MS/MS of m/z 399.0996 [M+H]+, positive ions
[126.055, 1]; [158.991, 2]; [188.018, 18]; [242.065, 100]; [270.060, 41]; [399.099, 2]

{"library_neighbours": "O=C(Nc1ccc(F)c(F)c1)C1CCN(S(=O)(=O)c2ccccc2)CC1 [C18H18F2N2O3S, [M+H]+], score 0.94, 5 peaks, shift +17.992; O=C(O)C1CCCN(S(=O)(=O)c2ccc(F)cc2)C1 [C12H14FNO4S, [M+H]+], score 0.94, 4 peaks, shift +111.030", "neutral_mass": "398.0912", "formula": "C18H17F3N2O3S", "fragments": "270.060 C12H13FNO3S+; 242.065 C11H13FNO2S+; 188.018 C7H7FNO2S+", "smiles": "O=C(Nc1cccc(F)c1F)C1CCN(S(=O)(=O)c2ccccc2F)CC1", "instrument": "Bruker timsTOF Pro 2", "collision_energy": "20 eV", "ccs": "183.0"}
